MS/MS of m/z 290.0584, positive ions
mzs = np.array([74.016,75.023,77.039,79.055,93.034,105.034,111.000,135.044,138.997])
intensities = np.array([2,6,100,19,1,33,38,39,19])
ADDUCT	[M+H]+
NEUTRAL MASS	289.0506
FORMULA	C15H12ClNO3
DIAGNOSTIC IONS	105.034 = benzoyl; 77.039 = phenyl
RDBE	10
SMILES	c1cc(CNC(=O)c2ccccc2Cl)c2c(c1)OCO2
INSTRUMENT	Bruker timsTOF Pro 2
COLLISION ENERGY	60 eV
